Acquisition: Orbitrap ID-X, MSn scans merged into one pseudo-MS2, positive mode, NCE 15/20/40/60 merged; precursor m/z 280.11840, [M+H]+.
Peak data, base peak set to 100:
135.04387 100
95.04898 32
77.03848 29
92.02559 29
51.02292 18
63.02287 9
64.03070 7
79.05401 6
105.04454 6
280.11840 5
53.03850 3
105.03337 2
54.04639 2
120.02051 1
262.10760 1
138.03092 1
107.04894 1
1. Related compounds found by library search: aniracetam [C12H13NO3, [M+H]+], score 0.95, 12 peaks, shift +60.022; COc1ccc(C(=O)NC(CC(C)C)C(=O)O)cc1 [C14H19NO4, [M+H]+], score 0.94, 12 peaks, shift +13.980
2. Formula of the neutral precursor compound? C14H17NO5
3. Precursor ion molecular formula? C14H18NO5+
4. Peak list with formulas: 135.04387 C8H7O2+; 95.04898 C6H7O+; 77.03848 C6H5+
5. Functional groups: carboxylic acid; amide; methoxy; benzene ring; morpholine
6. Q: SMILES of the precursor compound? COc1ccccc1C(=O)N1CCOCC1CC(=O)O
